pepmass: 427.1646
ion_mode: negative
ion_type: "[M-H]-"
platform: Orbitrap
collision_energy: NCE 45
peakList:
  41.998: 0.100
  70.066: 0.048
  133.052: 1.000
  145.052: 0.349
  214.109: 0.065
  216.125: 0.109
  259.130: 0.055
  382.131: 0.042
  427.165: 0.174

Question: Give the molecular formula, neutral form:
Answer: C21H25ClN6O2
Question: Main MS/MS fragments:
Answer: 216.125 C11H14N5-; 214.109 C11H12N5-; 145.052 C7H5N4-; 133.052 C6H5N4-; 41.998 CNO-
Question: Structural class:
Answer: Organic acids and derivatives > Carboxylic acids and derivatives > Amino acids, peptides, and analogues
Question: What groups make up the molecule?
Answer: amide; alcohol; primary amine; benzene ring; piperidine; pyrimidine; aryl chloride
Question: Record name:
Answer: capivasertib
Question: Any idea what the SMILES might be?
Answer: NC1(C(=O)NC(CCO)c2ccc(Cl)cc2)CCN(c2ncnc3[nH]ccc23)CC1
